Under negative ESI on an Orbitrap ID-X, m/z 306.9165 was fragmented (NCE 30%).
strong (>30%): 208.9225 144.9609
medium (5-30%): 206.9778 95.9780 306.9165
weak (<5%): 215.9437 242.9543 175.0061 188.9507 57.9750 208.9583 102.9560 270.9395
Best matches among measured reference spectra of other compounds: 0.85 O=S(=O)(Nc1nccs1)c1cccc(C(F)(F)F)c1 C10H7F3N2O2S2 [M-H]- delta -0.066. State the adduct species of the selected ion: [M-H]-. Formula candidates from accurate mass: C7H2ClFN4O3S2 (-1.0 ppm), C9H6Cl2N2O2S2 (-3.2 ppm), C10F4O3S2 (+4.1 ppm); 14 CHNOPSFCl formulas within 5 ppm. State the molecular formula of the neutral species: C9H6Cl2N2O2S2. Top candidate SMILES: O=S(=O)(Nc1nccs1)c1cc(Cl)ccc1Cl.
